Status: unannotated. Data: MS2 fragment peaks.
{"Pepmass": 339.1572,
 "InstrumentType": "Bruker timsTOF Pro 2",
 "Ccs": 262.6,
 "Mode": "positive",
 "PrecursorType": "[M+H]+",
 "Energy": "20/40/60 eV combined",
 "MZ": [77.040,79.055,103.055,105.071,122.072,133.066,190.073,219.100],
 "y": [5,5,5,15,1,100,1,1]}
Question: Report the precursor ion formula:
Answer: C17H19N6O2+
Question: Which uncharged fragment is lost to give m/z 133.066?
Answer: C8H10N6O
Question: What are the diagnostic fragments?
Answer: 77.040 = phenyl
Question: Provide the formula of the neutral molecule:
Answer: C17H18N6O2
Question: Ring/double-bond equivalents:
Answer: 12
Question: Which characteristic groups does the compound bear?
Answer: amide; benzene ring; pyrazole
Question: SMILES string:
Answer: Cc1c(C(=O)NCc2cccc3c2OCC3)nnn1-c1ccn(C)n1
